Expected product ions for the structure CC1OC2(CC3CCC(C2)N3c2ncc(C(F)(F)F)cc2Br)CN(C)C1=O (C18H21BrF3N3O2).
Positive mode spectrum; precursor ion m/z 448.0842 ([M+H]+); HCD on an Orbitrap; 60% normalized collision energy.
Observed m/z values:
58.0649 284 C3H8N+
67.0539 272 C5H7+
79.0539 277 C6H7+
105.0695 999 C8H9+
108.0804 199 C7H10N+
136.1118 524 C9H14N+
240.9581 278 C6H5BrF3N2+
252.9581 310 C7H5BrF3N2+
